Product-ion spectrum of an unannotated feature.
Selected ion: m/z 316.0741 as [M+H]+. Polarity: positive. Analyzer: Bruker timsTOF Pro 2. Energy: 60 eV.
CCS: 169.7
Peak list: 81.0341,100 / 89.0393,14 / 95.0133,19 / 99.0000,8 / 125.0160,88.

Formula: C17H14ClNO3
Name: N-[(4-chlorophenyl)methyl]-N-[(furan-2-yl)methyl]furan-2-carboxamide
Smiles: O=C(c1ccco1)N(Cc1ccc(Cl)cc1)Cc1ccco1
